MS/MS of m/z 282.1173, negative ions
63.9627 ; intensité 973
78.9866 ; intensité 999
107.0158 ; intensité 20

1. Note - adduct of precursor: [M-H]-
2. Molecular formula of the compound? C14H21NO3S
3. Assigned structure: CCS(=O)(=O)CC(=O)NCc1cccc(C(C)C)c1
4. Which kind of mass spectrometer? Bruker timsTOF Pro 2
5. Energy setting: 60 eV
6. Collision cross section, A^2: 172.3
